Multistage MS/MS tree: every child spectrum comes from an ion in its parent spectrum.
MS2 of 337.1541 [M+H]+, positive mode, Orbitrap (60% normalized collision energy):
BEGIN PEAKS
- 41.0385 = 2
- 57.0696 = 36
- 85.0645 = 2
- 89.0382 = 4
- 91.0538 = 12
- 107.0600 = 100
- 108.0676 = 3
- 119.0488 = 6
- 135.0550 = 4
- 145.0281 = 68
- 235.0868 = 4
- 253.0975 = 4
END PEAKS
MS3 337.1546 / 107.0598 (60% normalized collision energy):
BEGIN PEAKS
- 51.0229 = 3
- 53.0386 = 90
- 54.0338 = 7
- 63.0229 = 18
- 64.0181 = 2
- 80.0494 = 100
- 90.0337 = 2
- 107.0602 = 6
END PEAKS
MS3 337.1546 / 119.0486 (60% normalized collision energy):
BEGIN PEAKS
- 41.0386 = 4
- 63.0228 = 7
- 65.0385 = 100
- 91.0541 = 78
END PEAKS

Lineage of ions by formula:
C20H21N2O3+, minus C14H14O3 gives C6H7N2+
C20H21N2O3+, minus C12H14N2O2 gives C8H7O+
Q: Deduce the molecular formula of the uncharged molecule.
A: C20H20N2O3
Q: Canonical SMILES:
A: CC(C)CC(=O)Nc1ccc(NC(=O)c2cc3ccccc3o2)cc1
